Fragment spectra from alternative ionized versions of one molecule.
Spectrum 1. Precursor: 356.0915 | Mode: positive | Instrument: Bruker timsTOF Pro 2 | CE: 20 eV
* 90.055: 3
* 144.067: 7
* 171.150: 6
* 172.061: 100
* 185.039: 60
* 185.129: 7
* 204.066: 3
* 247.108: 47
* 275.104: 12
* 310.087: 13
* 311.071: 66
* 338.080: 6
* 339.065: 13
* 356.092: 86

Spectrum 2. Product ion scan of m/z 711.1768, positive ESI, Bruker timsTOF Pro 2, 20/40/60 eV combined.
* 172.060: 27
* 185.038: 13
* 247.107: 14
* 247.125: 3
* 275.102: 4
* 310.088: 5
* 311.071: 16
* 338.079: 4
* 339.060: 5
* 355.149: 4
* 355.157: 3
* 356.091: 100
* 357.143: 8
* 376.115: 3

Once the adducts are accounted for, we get 355.0842 from 356.0915 as [M+H]+; 355.0848 from 711.1768 as [2M+H]+.
FORMULA: C14H17N3O6S
FRAGMENTS: from the [2M+H]+ precursor, 356.091 C14H18N3O6S+, 185.038 C7H9N2O2S+, 172.060 C7H10NO4+
NAME: 2-{N-methyl-1-[5-oxo-1-(3-sulfamoylphenyl)pyrrolidin-3-yl]formamido}acetic acid
SMILES: c1c(N2CC(C(=O)N(C)CC(=O)O)CC2=O)cccc1S(N)(=O)=O
